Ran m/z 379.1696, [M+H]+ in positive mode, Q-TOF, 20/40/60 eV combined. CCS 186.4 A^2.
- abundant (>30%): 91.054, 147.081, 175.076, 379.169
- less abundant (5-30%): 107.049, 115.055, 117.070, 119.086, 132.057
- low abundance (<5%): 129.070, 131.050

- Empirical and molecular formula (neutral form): C19H26N2O4S
- SMILES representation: COc1ccccc1C1(C(=O)NC2CCN(S(=O)(=O)C3CC3)CC2)CC1
